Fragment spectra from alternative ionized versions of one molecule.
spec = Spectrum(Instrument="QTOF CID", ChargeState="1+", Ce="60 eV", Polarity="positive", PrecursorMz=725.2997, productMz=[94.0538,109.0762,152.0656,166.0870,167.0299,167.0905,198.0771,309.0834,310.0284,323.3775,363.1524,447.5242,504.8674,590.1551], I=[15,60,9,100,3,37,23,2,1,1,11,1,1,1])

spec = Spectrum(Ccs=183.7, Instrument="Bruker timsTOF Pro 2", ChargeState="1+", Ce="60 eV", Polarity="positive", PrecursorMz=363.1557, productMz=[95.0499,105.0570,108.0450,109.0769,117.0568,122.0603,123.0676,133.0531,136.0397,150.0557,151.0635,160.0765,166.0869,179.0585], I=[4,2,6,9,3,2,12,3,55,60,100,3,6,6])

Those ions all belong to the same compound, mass 362.1462 from 725.2997 as [2M+H]+; 362.1484 from 363.1557 as [M+H]+.
Formula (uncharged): C18H22N2O6. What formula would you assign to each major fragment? from the [M+H]+ precursor, 151.0635 C8H9NO2+, 150.0557 C8H8NO2+, 136.0397 C7H6NO2+, 123.0676 C7H9NO+, 109.0769 C6H9N2+. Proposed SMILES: COc1ccc(N2CC(C(=O)N3CCCC3C(=O)O)CC2=O)c(OC)c1.
